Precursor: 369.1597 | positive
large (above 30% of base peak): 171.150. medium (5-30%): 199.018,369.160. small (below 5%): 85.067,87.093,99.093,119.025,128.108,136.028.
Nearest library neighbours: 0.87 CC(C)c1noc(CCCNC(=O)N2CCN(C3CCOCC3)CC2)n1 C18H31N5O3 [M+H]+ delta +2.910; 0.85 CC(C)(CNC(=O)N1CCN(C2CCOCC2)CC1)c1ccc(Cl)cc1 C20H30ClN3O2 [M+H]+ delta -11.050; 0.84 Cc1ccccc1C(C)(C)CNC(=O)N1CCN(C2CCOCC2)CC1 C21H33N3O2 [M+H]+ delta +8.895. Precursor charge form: [M+H]+. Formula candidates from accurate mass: C16H24N4O4S (+1.6 ppm), C17H20N8S (-2.0 ppm), C14H23F3N4O2S (+8.3 ppm); 82 CHNOPSFCl formulas within 10 ppm. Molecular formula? C16H24N4O4S. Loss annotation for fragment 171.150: C7H6N2O3S. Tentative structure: CS(=O)(=O)c1ccc(NC(=O)N2CCN(CC3CCCO3)CC2)cn1. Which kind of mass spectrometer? Bruker timsTOF Pro 2. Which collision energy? 20/40/60 eV combined. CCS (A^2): 186.9.
